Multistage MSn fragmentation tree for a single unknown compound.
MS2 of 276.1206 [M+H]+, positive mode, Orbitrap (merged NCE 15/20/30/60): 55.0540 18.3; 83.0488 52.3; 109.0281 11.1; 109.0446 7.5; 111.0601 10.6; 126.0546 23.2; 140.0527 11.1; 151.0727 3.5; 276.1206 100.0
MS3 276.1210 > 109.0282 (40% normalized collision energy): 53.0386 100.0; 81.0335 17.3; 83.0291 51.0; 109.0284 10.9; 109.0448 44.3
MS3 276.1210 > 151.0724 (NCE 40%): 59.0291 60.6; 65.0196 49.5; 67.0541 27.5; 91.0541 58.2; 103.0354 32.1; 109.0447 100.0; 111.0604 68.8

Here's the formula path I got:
C13H17F3NO2+ -(C7H12F3N)-> C6H5O2+
C13H17F3NO2+ -(C6H7NO2)-> C7H10F3+
MolecularFormula: C13H16F3NO2. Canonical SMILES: c1c(C(=O)NC2CCC(C(F)(F)F)CC2)coc1C.
